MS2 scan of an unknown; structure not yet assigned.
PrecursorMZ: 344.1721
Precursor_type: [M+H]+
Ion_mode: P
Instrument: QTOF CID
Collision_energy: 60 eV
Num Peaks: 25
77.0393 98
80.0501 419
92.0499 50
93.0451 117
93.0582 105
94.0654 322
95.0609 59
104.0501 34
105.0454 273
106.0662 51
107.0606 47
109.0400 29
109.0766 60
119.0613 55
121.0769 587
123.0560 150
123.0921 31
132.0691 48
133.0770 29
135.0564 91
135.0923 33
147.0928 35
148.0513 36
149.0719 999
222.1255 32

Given [M+H]+, one obtains M = 344.1721 - 1.0073 = 343.1648 Da.
My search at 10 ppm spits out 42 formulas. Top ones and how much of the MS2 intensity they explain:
C17H21N5O3 +1.1 ppm, 98%
C14H22FN5O4 -2.2 ppm, 100%
C15H20F3N5O +8.2 ppm, 99%
Parsimony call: C17H21N5O3 (+1.1 ppm, RDBE 10) beats C14H22FN5O4, which covers the fragments equally but needs more heteroatom kinds.
Working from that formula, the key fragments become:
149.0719 C8H9N2O+, loss of C9H13N3O2
135.0564 C7H7N2O+, loss of C10H15N3O2
123.0560 C6H7N2O+, loss of C11H15N3O2
121.0769 C7H9N2+, loss of C10H13N3O3
109.0766 C6H9N2+, loss of C11H13N3O3
105.0454 C6H5N2+, loss of C11H17N3O3
95.0609 C5H7N2+, loss of C12H15N3O3
93.0582 C6H7N+, loss of C11H15N4O3
93.0451 C5H5N2+, loss of C12H17N3O3
Assigned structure CC1Cc2c(nn(C)c2C(=O)N2CC(c3nccc(O)n3)C2)C(C)O1; molecular formula C17H21N5O3.
